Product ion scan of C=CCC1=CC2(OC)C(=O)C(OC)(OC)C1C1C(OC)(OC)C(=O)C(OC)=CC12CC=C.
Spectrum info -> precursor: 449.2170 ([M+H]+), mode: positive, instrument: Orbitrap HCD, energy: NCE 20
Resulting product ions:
strong (>30%): 193.0869 [C11H13O3+] 223.0977 [C12H15O4+] 285.1140 [C17H17O4+] 293.1194 301.1093 302.1170 [C17H18O5+] 311.0928 311.1299 [C19H19O4+] 317.1402 [C18H21O5+] 321.1142 325.1454 [C20H21O4+] 344.1277 [C19H20O6+] 353.1404 [C21H21O5+] 367.1559 [C22H23O5+] 385.1667 [C22H25O6+]
medium (5-30%): 69.0335 [C4H5O+] 161.0605 [C10H9O2+] 312.1007 [C18H16O5+] 357.1717 [C21H25O5+] 399.1830 [C23H27O6+]
